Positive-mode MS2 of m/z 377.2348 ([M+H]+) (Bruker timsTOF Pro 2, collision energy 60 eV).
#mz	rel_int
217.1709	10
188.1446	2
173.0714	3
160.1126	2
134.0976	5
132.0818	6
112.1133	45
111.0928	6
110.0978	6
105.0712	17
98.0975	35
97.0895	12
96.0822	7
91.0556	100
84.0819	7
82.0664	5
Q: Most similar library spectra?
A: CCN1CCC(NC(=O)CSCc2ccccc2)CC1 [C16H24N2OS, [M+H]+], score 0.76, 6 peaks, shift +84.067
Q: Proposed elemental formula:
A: C23H28N4O
Q: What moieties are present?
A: tertiary amine; benzene ring; piperazine; pyrimidine
Q: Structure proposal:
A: c1cccc2c(=O)[nH]c(CCN3CCN(Cc4ccccc4)C(C)(C)C3)nc12
